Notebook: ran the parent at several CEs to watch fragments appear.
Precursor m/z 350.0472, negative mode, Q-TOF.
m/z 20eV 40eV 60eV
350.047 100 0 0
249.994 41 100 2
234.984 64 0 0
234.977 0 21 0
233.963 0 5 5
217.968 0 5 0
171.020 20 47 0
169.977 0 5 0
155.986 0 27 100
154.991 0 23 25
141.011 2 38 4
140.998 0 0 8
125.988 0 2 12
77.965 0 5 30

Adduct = [M-H]-
Fragments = 249.994 C8H9ClNO4S-, 234.984 C8H8ClO4S-, 154.991 C7H4ClO2-, 141.011 C7H6ClO-, 77.965 NO2S-
Formula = C13H18ClNO6S
Smiles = COc1cc(OC)c(S(=O)(=O)NC(C(=O)O)C(C)C)cc1Cl
